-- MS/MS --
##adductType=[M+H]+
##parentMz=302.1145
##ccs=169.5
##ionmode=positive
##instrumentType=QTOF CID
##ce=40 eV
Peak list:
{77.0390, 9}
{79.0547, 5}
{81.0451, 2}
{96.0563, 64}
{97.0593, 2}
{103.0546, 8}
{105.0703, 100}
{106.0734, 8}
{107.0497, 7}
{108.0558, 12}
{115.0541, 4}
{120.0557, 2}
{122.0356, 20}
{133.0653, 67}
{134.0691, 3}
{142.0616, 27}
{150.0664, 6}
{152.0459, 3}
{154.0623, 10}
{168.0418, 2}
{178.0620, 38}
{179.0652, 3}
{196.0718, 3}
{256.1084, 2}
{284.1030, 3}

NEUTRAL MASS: 301.1063
CANDIDATE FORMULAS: C10H18F3N3O2S (+0.1 ppm), C8H21ClN5O3P (+0.6 ppm), C15H15N3O4 (+3.2 ppm), C11H21ClFNO5 (-6.7 ppm), C12H19N3O4S (-8.0 ppm); 39 CHNOPSFCl formulas within 10 ppm
FORMULA: C15H15N3O4
FRAGMENTS: 178.0620 C8H8N3O2+; 154.0623 C6H8N3O2+; 142.0616 C5H8N3O2+; 133.0653 C9H9O+; 122.0356 C5H4N3O+; 108.0558 C5H6N3+; 105.0703 C8H9+; 96.0563 C4H6N3+
DIAGNOSTIC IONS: 77.0390 = phenyl
SMILES: O=C(O)Cn1ccc(NC(=O)C2COc3ccccc3C2)n1
